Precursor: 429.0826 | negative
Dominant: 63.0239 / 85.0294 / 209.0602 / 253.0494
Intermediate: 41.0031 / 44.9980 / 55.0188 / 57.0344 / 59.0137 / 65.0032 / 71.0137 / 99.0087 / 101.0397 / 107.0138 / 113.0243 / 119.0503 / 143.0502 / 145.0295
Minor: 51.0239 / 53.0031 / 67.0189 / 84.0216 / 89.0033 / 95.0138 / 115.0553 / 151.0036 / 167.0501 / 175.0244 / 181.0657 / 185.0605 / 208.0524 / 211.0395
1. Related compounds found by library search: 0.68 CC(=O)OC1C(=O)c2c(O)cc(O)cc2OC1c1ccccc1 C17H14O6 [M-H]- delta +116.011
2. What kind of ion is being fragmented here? [M-H]-
3. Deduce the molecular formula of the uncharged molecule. C21H18O10
4. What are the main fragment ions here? 253.0494 C15H9O4-, 209.0602 C14H9O2-, 85.0294 C4H5O2-
5. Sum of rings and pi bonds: 13
6. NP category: Shikimates and Phenylpropanoids / Flavonoids / Flavones
7. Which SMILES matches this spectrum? O=C(O)C1OC(Oc2cc(O)c3c(=O)cc(-c4ccccc4)oc3c2)C(O)C(O)C1O
8. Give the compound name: Chrysin 7-glucuronide
9. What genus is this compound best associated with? Scutellaria
10. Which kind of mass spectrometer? Orbitrap ID-X, MSn scans merged into one pseudo-MS2
11. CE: merged NCE 20/30/40/60
